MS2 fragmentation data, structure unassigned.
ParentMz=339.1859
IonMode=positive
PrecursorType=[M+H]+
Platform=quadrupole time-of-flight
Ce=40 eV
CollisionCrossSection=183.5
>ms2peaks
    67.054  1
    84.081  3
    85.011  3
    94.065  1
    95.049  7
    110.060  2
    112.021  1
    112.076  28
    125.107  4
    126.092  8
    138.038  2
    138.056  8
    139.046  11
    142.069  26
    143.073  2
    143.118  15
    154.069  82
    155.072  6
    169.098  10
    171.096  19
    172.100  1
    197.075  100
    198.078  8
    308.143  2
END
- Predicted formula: C16H26N4O2S
- Annotated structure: C(=O)(NCCc1csc(C(C)C)n1)NC1CCCC1C(=O)NC
